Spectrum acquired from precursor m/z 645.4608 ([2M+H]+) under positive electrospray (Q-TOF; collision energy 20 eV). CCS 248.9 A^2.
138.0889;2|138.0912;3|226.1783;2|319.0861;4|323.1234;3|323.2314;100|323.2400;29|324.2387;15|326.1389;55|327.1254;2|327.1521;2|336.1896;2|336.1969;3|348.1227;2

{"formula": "C18H30N2O3", "fragments": "323.2314 C18H31N2O3+, 138.0912 C8H12NO+", "smiles": "Cc1noc(C)c1C(C)(C)NC(=O)C(O)C1CCCCCCC1", "name": "2-cyclooctyl-N-[2-(3,5-dimethyl-1,2-oxazol-4-yl)propan-2-yl]-2-hydroxyacetamide"}
